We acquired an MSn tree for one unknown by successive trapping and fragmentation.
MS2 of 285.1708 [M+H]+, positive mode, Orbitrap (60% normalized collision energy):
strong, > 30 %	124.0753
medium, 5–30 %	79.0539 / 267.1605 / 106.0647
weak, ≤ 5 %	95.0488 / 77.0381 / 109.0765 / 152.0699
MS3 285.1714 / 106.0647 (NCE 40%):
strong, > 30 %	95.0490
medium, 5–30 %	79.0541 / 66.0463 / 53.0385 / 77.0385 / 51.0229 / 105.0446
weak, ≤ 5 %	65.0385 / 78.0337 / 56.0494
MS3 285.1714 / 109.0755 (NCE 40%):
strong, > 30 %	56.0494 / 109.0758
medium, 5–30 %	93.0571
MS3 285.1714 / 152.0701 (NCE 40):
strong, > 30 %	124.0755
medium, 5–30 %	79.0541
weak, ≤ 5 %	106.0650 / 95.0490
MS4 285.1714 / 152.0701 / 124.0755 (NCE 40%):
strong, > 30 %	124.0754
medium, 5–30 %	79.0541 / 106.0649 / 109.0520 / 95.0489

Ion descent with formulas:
C16H21N4O+, minus C9H13N3O gives C7H8N+
C16H21N4O+, minus C10H12N2O gives C6H9N2+
Predicted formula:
C16H20N4O
Identify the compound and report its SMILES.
CCc1ccnc(C(=O)Nc2cc(C3CCCC3)[nH]n2)c1
